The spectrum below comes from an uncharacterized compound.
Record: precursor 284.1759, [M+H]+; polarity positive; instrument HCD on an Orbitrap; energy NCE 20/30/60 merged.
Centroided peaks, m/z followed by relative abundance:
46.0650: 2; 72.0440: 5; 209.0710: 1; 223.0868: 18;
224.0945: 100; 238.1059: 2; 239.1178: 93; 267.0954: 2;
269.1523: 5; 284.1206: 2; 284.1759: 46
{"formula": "C17H21N3O", "smiles": "CN(C)C(=O)Nc1cccc(-c2ccc(N(C)C)cc2)c1", "name": "Atglistatin"}
